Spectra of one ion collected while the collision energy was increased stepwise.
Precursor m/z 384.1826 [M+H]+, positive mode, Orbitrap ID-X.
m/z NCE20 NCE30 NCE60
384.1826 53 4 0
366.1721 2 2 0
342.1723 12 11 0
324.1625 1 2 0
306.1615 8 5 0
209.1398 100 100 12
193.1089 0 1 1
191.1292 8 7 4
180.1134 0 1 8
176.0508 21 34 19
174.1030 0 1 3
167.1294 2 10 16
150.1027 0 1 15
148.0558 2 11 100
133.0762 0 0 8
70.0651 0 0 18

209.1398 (C10H17N4O+) is most intense at low collision energy but is overtaken by 148.0558 (C9H7FN+) at high collision energy.
- What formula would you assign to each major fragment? 342.1723 C18H21FN5O+; 209.1398 C10H17N4O+; 176.0508 C10H7FNO+; 167.1294 C8H15N4+; 150.1027 C8H12N3+; 148.0558 C9H7FN+; 70.0651 C4H8N+
- So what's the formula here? C20H22FN5O2
- Which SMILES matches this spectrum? CC(=O)Nc1cn[nH]c1C1CCCN(C(=O)Cc2c[nH]c3cc(F)ccc23)C1
